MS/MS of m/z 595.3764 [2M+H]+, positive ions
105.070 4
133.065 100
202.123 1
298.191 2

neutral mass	297.1841
formula	C18H23N3O
fragments	133.065 C9H9O+; 105.070 C8H9+
smiles	Cc1ccc(C(=O)N2CCCC2c2c(C)n[nH]c2C)c(C)c1
instrument	Bruker timsTOF Pro 2
collision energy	60 eV
ccs	247.7
